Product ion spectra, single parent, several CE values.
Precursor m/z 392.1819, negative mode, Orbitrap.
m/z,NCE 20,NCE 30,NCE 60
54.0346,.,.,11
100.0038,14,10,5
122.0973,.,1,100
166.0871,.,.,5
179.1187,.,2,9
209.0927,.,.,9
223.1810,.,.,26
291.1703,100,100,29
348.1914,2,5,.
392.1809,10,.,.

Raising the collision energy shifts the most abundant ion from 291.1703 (C16H23N2O3-) to 122.0973 (C8H12N-).
Determine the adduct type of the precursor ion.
[M-H]-
Formula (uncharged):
C19H27N3O6
Into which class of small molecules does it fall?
Organic acids and derivatives > Carboxylic acids and derivatives > Amino acids, peptides, and analogues
Compound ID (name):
Daprodustat
Best-matching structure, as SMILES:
O=C(O)CNC(=O)C1C(=O)N(C2CCCCC2)C(=O)N(C2CCCCC2)C1=O
